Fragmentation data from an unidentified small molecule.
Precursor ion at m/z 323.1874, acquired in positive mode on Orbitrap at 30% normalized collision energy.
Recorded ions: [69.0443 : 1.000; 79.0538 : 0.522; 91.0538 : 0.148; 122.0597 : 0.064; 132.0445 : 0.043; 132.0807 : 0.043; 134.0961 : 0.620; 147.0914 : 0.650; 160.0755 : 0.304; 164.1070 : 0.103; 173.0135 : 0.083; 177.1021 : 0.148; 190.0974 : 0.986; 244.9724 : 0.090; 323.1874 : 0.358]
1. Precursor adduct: [M+H-H2O]+
2. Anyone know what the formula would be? C19H24N4O2
3. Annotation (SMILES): O=C(NC1CC(Cn2cccn2)CC1O)N1CCCc2ccccc21
